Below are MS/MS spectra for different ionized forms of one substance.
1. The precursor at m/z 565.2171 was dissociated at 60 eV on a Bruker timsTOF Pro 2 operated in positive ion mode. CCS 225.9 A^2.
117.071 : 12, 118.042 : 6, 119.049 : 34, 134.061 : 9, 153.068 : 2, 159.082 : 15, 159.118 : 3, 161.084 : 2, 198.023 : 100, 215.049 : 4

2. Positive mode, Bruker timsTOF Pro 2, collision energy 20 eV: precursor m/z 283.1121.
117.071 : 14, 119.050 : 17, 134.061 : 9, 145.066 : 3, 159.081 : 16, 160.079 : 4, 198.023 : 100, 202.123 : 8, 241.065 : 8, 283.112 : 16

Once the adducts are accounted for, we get 282.1049 from 565.2171 as [2M+H]+, 282.1048 from 283.1121 as [M+H]+.
Suggest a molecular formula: C13H18N2O3S
Formula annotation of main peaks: from the [M+H]+ precursor, 202.123 C13H16NO+, 198.023 C8H8NO3S+, 159.081 C11H11O+, 134.061 C8H8NO+, 119.050 C8H7O+
SMILES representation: C=CCC(C)NC(=O)c1cccc(CS(N)(=O)=O)c1
Exam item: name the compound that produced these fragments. N-(pent-4-en-2-yl)-3-(sulfamoylmethyl)benzamide
